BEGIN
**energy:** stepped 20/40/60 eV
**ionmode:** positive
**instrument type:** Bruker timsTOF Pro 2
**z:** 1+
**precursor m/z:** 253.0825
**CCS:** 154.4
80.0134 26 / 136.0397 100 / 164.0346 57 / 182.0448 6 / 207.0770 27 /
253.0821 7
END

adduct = [M+H]+
neutral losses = CH2O2 (formic acid (or H2O + CO)) to 207.0770
formula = C11H12N2O5
groups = carboxylic acid; amide; pyridine
smiles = CC(NC(=O)c1ccc2c(n1)OCCO2)C(=O)O
